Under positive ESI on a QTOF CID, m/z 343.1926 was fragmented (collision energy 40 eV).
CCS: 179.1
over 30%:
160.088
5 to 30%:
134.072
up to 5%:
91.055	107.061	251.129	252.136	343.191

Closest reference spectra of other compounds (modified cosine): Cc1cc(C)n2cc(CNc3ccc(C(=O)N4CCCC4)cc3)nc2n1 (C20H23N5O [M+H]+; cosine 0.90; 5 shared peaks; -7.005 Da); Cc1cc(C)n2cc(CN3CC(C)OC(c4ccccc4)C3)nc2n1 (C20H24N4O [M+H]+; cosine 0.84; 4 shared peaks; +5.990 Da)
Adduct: [M+H]+
Empirical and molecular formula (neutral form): C22H22N4
Note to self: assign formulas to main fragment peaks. 160.088 C9H10N3+; 134.072 C7H8N3+
Structure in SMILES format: c1cccc(Cc2ccccc2NCc2cn3c(C)cc(C)nc3n2)c1
